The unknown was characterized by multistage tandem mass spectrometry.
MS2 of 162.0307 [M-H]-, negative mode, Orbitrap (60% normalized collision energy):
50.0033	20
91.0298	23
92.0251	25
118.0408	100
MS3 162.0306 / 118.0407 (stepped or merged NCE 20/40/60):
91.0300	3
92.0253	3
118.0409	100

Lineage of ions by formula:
C7H4N3O2-, minus CO2 gives C6H4N3-
Give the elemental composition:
C7H5N3O2
Name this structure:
7H-PYRROLO[2,3-D]PYRIMIDINE-4-CARBOXYLIC ACID
Structure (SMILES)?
O=C(O)c1ncnc2[nH]ccc12
